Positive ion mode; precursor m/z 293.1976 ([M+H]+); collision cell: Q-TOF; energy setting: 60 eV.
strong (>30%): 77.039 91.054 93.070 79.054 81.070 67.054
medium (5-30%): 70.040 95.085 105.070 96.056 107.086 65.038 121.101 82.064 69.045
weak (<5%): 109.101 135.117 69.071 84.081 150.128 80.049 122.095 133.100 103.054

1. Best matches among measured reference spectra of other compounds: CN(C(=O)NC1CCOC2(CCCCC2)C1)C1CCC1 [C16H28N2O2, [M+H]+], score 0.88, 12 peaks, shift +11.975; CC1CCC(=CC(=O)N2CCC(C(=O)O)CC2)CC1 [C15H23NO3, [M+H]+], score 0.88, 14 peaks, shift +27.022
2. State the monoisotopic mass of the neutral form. 292.1899
3. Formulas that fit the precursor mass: C15H24N4O2 (+1.4 ppm), C12H25FN4O3 (-2.6 ppm), C13H29N2O3P (-4.3 ppm); 10 CHNOPSFCl formulas within 10 ppm
4. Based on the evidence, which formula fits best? C15H24N4O2
5. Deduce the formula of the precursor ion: C15H25N4O2+
6. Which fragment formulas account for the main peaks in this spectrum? 93.070 C7H9+, 91.054 C7H7+, 81.070 C6H9+, 79.054 C6H7+, 77.039 C6H5+
7. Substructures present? amide
8. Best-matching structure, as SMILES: CC(C(=O)NCC1CCC2(CCCCC2)O1)n1cncn1
